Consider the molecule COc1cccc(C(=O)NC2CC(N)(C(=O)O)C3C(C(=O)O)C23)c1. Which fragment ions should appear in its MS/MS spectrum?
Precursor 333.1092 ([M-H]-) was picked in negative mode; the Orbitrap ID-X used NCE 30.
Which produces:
INTENSE, > 30 % | 138.0557 [C7H8NO2-]	150.0556 [C8H8NO2-]
MODERATE, 5–30 % | 41.9981 [CNO-]	271.1088 [C15H15N2O3-]	289.1198 [C15H17N2O4-]
FAINT, ≤ 5 % | 94.0659 [C6H8N-]	120.0452 [C7H6NO-]	243.1135 [C14H15N2O2-]	333.1102
